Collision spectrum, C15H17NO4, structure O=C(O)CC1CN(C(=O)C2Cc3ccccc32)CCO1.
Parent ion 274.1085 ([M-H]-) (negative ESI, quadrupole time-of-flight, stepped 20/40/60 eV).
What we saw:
103.0545 [519]; 131.0500 [25]; 144.0666 [243]; 147.0449 [1000]
190.0871 [56]; 274.1083 [352]
CCS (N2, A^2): 178.5
